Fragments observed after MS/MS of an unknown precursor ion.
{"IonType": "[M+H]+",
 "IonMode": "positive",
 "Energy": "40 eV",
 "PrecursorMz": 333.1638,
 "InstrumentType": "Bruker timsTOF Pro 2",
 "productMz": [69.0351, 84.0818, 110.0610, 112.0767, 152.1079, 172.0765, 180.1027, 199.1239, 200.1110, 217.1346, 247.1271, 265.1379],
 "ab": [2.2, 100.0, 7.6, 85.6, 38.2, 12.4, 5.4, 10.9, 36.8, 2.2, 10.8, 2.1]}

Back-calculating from [M+H]+, 333.1638 - 1.0073 yields a neutral mass of 332.1565 Da.
How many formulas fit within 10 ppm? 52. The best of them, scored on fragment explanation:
C15H25FN2O3S -1.4 ppm, 100%
C18H24N2O2S +2.0 ppm, 100%
C15H22F2N2O4 +5.3 ppm, 100%
Spectrum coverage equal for C18H24N2O2S and C15H22F2N2O4. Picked C18H24N2O2S, +2.0 ppm, RDBE 8.
Going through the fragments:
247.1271 C14H19N2S+, loss of C4H6O2
199.1239 C13H15N2+, loss of C5H10O2S
180.1027 C10H14NO2+, loss of C8H11NS
172.0765 C11H10NO+, loss of C7H15NOS
152.1079 C9H14NO+, loss of C9H11NOS
112.0767 C6H10NO+, loss of C12H15NOS
110.0610 C6H8NO+, loss of C12H17NOS
84.0818 C5H10N+, loss of C13H15NO2S; tetrahydropyridinium (piperidine type)
Name: 1-cyclopropanecarbonyl-N-{3-[(methylsulfanyl)methyl]phenyl}piperidine-3-carboxamide; Formula: C18H24N2O2S; SMILES: c1(CSC)cccc(NC(=O)C2CCCN(C(=O)C3CC3)C2)c1
